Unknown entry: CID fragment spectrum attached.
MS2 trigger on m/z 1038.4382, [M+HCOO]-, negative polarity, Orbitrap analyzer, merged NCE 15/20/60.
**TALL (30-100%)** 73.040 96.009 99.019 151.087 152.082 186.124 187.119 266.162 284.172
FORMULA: C43H67N11O12S2
NAME: Atosiban
SMILES: CCOc1ccc(CC2NC(=O)CCSSCC(C(=O)N3CCCC3C(=O)NC(CCCN)C(=O)NCC(N)=O)NC(=O)C(CC(N)=O)NC(=O)C(C(C)O)NC(=O)C(C(C)CC)NC2=O)cc1
REPORTED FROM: Taiwanofungus camphoratus
